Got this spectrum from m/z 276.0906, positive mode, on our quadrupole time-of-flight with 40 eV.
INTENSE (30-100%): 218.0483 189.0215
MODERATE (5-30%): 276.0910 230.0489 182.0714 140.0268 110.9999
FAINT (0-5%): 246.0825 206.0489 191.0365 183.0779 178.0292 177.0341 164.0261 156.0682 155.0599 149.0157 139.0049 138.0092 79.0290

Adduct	[M+H]+
Formula	C14H14ClN3O
Smiles	OCC1CN(c2ccc(-c3ccccc3Cl)nn2)C1
